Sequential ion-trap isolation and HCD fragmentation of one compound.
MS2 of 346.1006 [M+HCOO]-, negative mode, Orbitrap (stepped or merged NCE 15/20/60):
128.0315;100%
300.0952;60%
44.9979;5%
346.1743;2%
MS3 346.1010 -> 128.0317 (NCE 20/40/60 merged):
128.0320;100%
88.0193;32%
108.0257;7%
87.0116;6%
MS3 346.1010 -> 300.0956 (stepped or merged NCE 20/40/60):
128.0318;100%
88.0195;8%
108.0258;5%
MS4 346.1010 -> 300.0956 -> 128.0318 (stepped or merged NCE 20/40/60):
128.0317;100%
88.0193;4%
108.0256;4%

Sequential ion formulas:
C17H14F2N3O3- -(C11H10N2O3)-> C6H4F2N-
C17H14F2N3O3- -(CH2O2)-> C16H12F2N3O- -(C10H8N2O)-> C6H4F2N-
formula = C16H13F2N3O
smiles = Cn1cc(NC(=O)Nc2ccc(F)c(F)c2)c2ccccc21
